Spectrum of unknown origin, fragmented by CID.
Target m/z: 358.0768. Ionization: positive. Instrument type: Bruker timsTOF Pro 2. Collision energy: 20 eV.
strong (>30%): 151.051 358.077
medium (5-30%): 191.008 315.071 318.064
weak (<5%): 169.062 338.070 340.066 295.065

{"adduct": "[M+H]+", "precursor_ion": "C15H15ClF2N3O3+", "fragments": "318.064 C15H13ClN3O3+; 191.008 C8H6ClF2O+", "formula": "C15H14ClF2N3O3", "name": "N-{[5-chloro-2-(difluoromethoxy)phenyl]methyl}-5H,6H,8H-imidazo[2,1-c][1,4]oxazine-2-carboxamide", "smiles": "c1(CNC(=O)c2cn3c(n2)COCC3)cc(Cl)ccc1OC(F)F"}
